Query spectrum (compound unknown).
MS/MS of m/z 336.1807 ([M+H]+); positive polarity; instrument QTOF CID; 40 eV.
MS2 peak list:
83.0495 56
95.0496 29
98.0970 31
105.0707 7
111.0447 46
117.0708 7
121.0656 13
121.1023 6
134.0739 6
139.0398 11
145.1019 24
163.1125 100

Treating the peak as [M+H]+ leaves a neutral of 336.1807 - 1.0073 = 335.1734 Da.
Tolerance 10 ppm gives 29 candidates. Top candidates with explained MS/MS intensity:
C18H25NO5 +0.4 ppm, 100%
C16H22FN5O2 -7.0 ppm, 100%
C14H21N7O3 +8.5 ppm, 100%
C18H25NO5 and C14H21N7O3 explain the fragments about equally well. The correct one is C18H25NO5 (+0.4 ppm, RDBE 7).
Fragment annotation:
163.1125 C11H15O+, loss of C7H11NO4
145.1019 C11H13+, loss of C7H13NO5
139.0398 C7H7O3+, loss of C11H19NO2
121.0656 C8H9O+, loss of C10H17NO4
111.0447 C6H7O2+, loss of C12H19NO3
105.0707 C8H9+, loss of C10H17NO5
98.0970 C6H12N+, loss of C12H14O5
95.0496 C6H7O+, loss of C12H19NO4
83.0495 C5H7O+, loss of C13H19NO4
Substructures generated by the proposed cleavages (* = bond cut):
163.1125 *CCC(C)CC(*)c1ccc(C)o1
98.0970 *C1CC(C)CCN1*
95.0496 *C(*)c1ccc(C)o1
83.0495 *c1ccc(C)o1
Name: (1R,2S,3R)-5-[4-methyl-2-(5-methylfuran-2-yl)piperidine-1-carbonyl]cyclohex-4-ene-1,2,3-triol; Formula: C18H25NO5; SMILES: Cc1ccc(C2CC(C)CCN2C(=O)C2=CC(O)C(O)C(O)C2)o1
